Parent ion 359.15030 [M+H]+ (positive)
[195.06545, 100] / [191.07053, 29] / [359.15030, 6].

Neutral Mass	358.1416
Formula	C20H22O6
Rdbe	10
Smiles	O(C)c1cc(OC)cc(OC)c1C(=O)C=Cc1ccc(OC)c(OC)c1
Name	3,4,2',4',6'-PENTAMETHOXYCHALCONE
Instrument	Orbitrap ID-X
Collision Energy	NCE 30
